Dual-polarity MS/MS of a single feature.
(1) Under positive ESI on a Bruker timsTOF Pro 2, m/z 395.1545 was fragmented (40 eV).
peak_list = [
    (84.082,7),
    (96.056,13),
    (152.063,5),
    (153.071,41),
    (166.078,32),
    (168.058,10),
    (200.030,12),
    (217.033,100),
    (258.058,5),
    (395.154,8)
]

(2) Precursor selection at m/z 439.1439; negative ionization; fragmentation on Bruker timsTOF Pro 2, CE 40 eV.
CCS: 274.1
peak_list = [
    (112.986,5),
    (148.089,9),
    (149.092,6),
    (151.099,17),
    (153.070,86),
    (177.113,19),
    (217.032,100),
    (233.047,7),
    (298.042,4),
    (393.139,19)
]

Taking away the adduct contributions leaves 394.1472 from 395.1545 as [M+H]+; 394.1457 from 439.1439 as [M+HCOO]-.
Write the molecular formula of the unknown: C21H22N4O2S. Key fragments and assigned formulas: from the [M+HCOO]- precursor, 393.139 C21H21N4O2S-; 217.032 C12H9O2S-; 151.099 C7H11N4-. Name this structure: N-(1-{[1,1'-biphenyl]-2-sulfonyl}piperidin-4-yl)pyridazin-3-amine. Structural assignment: O=S(=O)(c1ccccc1-c1ccccc1)N1CCC(Nc2cccnn2)CC1.
